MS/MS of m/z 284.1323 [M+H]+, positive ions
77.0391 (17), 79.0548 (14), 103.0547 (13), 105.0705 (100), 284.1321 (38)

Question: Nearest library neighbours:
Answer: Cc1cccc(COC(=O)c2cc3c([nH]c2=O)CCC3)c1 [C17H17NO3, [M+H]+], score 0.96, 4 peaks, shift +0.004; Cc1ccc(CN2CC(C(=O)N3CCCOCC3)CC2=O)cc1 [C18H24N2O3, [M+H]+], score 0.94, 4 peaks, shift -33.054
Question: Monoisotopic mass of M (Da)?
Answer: 283.1242
Question: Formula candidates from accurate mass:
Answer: C7H21N7OS2 (+0.4 ppm), C9H16F3N5O2 (-2.1 ppm), C14H21NO3S (+2.9 ppm), C10H21NO8 (-6.0 ppm), C15H14FN5 (+6.0 ppm); 19 CHNOPSFCl formulas within 10 ppm
Question: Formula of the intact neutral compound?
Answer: C14H21NO3S
Question: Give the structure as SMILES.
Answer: C1C(N(CC)CCc2ccccc2)C(O)CS1(=O)=O
Question: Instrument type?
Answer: Bruker timsTOF Pro 2
Question: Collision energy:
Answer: stepped 20/40/60 eV
Question: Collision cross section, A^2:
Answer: 162.7
